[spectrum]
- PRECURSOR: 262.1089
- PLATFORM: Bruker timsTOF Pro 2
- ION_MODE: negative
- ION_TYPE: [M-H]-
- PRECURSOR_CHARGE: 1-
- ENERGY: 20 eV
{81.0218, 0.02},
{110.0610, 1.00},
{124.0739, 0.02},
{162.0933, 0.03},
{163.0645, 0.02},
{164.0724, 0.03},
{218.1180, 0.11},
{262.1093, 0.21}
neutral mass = 263.1158
neutral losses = CO2 (carbon dioxide) to 218.1180
formula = C14H17NO4
rdbe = 7
smiles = Cc1oc(CNC(=O)C2CC=CCC2)cc1C(=O)O
